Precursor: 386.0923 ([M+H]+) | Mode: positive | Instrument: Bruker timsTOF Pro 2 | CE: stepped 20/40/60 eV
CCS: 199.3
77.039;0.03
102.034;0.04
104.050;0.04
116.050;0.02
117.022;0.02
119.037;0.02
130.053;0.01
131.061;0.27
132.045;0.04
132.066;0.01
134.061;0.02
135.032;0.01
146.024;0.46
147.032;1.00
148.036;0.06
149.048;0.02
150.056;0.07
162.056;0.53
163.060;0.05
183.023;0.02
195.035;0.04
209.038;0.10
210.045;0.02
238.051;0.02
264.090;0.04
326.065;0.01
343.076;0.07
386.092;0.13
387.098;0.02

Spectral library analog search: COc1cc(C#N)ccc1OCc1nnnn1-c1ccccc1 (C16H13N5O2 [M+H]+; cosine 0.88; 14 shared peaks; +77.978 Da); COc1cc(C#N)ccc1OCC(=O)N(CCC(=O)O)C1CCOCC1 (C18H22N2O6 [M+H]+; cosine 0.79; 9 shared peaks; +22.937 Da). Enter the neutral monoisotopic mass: 385.0845. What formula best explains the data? C17H15N5O4S. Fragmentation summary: 264.090 C14H10N5O+; 195.035 C7H7N4OS+; 162.056 C9H8NO2+; 150.056 C8H8NO2+; 146.024 C8H4NO2+; 132.045 C8H6NO+; 104.050 C7H6N+; 102.034 C7H4N+. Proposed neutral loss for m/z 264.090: C3H6O3S. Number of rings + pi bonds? 13. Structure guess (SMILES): COc1cc(C#N)ccc1OCc1nnnn1-c1ccc(S(C)(=O)=O)cc1.
